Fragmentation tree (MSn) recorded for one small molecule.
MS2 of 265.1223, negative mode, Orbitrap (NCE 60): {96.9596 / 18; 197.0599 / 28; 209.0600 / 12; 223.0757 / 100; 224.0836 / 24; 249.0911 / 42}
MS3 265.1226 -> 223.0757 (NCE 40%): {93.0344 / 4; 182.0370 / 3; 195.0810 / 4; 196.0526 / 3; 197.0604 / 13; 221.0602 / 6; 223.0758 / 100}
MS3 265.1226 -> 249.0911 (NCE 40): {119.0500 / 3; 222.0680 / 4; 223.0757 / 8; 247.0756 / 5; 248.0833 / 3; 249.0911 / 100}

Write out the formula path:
C18H17O2- -(C3H6)-> C15H11O2-
C18H17O2- -(CH4)-> C17H13O2-
Ion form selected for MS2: [M-H]-. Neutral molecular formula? C18H18O2. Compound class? Benzene and substituted derivatives / Biphenyls and derivatives. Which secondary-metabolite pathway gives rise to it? Shikimates and Phenylpropanoids > Lignans > Neolignans. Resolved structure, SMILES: C=CCc1ccc(O)c(-c2ccc(O)c(CC=C)c2)c1. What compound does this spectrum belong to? Honokiol.
